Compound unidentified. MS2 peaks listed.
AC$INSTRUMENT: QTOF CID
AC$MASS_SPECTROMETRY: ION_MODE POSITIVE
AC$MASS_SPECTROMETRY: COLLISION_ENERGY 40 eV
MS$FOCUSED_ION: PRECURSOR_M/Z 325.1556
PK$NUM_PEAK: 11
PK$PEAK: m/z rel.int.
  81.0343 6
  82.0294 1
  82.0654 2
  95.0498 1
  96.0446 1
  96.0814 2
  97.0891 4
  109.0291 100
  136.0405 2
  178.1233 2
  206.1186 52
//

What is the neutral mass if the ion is [M+H]+? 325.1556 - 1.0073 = 324.1483 Da.
Formula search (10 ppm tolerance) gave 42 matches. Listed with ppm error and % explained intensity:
C16H21FN2O4 -0.7 ppm, 100%
C12H20N8OS +0.8 ppm, 100%
C19H20N2O3 +2.9 ppm, 100%
Tied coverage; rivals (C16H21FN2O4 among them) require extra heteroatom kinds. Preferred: C19H20N2O3, +2.9 ppm, RDBE 11.
Working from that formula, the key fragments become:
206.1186 C12H16NO2+, loss of C7H5NO
109.0291 C6H5O2+, loss of C13H16N2O
97.0891 C6H11N+, loss of C13H10NO3
81.0343 C5H5O+, loss of C14H16N2O2
Here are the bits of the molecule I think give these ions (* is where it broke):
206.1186 *Cc1ccoc1C(=O)N1CCCCCC1
109.0291 *Cc1ccoc1C(*)=O
97.0891 *N1CCCCCC1
81.0343 *Cc1ccoc1*
Pretty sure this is C1CCCN(C(=O)c2occc2COc2cccc(C#N)c2)CC1 - formula checks out as C19H20N2O3.
